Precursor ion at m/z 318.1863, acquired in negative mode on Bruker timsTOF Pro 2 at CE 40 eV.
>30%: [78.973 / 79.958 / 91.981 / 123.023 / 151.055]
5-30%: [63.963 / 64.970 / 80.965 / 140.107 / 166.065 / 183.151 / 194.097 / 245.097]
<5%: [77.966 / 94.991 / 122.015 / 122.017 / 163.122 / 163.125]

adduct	[M-H]-
formula	C14H29N3O3S
smiles	CCN(CC)S(=O)(=O)NCCNC(=O)CC1CCCCC1
name	2-cyclohexyl-N-{2-[(diethylsulfamoyl)amino]ethyl}acetamide
